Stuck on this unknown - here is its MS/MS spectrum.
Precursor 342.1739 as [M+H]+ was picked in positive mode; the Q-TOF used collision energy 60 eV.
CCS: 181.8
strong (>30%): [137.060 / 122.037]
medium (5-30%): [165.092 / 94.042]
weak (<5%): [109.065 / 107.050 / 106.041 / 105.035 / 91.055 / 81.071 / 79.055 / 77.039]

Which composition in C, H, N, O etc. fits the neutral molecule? C17H27NO4S. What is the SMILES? CCOc1cc(CN2CCC(C)(C)S(=O)(=O)CC2)ccc1OC.
